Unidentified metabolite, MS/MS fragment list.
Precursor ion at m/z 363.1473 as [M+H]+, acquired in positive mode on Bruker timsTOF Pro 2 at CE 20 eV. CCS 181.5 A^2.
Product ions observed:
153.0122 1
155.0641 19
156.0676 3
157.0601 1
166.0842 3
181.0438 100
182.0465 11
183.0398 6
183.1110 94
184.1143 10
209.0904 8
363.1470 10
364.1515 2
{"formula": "C15H21F3N4OS", "smiles": "O=C(NCC1CCN(CC(F)(F)F)C1)Nc1nc(C2CCC2)cs1"}
